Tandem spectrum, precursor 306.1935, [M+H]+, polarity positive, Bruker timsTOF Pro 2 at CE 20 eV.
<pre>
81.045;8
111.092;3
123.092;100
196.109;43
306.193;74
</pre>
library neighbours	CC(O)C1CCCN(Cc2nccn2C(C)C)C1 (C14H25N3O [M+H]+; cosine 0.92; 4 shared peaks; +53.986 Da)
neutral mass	305.1852
formula	C15H23N5O2
smiles	CC(C)n1ccnc1CN1CC(O)C(Oc2cnn(C)c2)C1
